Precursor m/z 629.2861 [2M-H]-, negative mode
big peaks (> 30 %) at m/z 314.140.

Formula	C18H21NO4
Smiles	Cc1cc(OCC(=O)O)ccc1NC(=O)C1CC2C=CC1CC2
Instrument	Bruker timsTOF Pro 2
Collision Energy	20 eV
Ccs	248.5
